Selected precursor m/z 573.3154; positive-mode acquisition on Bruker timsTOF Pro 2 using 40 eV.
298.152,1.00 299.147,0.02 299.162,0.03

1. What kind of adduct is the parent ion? [2M+Na]+
2. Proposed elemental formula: C15H21N3O2
